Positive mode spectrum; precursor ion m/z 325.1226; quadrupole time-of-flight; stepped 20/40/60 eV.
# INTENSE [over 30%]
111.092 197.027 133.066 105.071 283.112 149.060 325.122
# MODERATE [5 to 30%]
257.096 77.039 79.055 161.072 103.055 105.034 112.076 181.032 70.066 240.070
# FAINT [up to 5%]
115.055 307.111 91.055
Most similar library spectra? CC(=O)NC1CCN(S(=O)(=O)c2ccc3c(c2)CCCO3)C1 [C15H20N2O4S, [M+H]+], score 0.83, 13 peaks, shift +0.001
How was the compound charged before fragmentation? [M+H]+
Monoisotopic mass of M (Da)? 324.1144
Possible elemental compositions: C18H19F3S (-2.0 ppm), C15H20N2O4S (+2.9 ppm), C18H17ClN4 (+3.5 ppm), C9H20ClF3N4O3 (-7.0 ppm), C15H17FN2O5 (+9.8 ppm); 61 CHNOPSFCl formulas within 10 ppm
Empirical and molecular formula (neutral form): C15H20N2O4S
Assign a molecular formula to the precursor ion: C15H21N2O4S+
What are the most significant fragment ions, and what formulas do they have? 197.027 C9H9O3S+; 133.066 C9H9O+; 111.092 C6H11N2+
Class-specific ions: 77.039 = phenyl
Write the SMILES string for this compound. CC1CC(=O)NCCN1S(=O)(=O)c1ccc2c(c1)CCCO2
